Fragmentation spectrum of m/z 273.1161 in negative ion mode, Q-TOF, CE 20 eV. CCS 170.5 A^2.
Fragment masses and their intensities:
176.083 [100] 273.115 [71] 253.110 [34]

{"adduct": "[M-H]-", "neutral_losses": "FH (hydrogen fluoride) to 253.110", "formula": "C14H15FN4O", "smiles": "O=C(Nc1cc(C2CCCC2)[nH]n1)c1ncccc1F"}
